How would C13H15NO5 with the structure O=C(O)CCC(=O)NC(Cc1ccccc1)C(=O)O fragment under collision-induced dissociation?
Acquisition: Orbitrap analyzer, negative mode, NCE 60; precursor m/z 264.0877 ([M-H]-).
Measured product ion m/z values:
m/z 98.0239 100 = C4H4NO2- | 41.9979 59 = CNO- | 147.0440 57 = C9H7O2- | 111.0317 54 = C5H5NO2- | 72.0083 49 = C2H2NO2- | 70.0291 47 = C3H4NO- | 91.0545 32 = C7H7- | 164.0704 11 = C9H10NO2- | 72.0448 11 = C3H6NO- | 184.0754 10 = C12H10NO- | 156.0806 9 = C11H10N- | 55.0182 8 = C3H3O-.
